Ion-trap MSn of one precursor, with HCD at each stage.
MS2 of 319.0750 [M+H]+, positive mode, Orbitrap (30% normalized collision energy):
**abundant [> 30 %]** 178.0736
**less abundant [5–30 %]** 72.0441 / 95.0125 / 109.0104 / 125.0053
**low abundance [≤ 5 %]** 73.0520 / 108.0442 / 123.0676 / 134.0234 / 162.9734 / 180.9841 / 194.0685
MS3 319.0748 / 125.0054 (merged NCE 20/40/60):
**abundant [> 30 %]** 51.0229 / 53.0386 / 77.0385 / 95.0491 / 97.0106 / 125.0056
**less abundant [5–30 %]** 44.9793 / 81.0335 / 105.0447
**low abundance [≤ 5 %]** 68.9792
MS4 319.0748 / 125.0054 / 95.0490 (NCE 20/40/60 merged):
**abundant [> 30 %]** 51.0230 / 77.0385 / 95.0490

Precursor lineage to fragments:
C15H15N2O4S+, minus C9H10N2O3 gives C6H5OS+
Chemical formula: C15H14N2O4S. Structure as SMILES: CN(C)c1oc(-c2ccco2)nc1S(=O)(=O)c1ccccc1.
